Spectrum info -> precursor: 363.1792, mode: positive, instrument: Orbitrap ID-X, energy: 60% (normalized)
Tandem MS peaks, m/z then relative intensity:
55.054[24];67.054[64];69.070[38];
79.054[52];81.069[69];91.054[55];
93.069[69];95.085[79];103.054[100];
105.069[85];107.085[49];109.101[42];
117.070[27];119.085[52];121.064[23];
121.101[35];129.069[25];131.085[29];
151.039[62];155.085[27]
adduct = [M+H]+
precursor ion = C20H27O6+
formula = C20H26O6
rdbe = 8
class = Lipids and lipid-like molecules / Prenol lipids
groups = lactone, ketone, alcohol
name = Enmein, 13-deoxy-19-hydroxy-, (19R)-
smiles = C=C1C(=O)C23C(=O)OC4CCC(C)(C)C5C(O)OCC45C2CCC1C3O
